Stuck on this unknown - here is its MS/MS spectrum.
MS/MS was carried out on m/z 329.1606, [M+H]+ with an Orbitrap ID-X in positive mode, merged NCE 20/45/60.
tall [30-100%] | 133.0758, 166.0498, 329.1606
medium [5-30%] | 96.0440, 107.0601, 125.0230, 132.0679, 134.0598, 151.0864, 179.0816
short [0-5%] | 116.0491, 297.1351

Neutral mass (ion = [M+H]+): 329.1606 - 1.0073 = 328.1533 Da.
Mass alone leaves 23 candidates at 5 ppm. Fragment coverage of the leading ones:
C15H22F2N4S 0.0 ppm, 79%
C17H20N4O3 -0.7 ppm, 100%
C10H20N10OS -2.8 ppm, 94%
C14H21FN4O4 -4.1 ppm, 100%
Equal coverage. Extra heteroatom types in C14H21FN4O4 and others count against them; C17H20N4O3 stands (-0.7 ppm, RDBE 10).
Explained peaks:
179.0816 C9H11N2O2+, loss of C8H10N2O
166.0498 C8H8NO3+, loss of C9H13N3
151.0864 C8H11N2O+, loss of C9H10N2O2
133.0758 C8H9N2+, loss of C9H12N2O3
96.0440 C5H6NO+, loss of C12H15N3O2
Structure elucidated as c1(=O)cc(OC)c(C(=O)N(C)C2CN(c3ccccn3)C2)cn1C; its formula is C17H20N4O3.
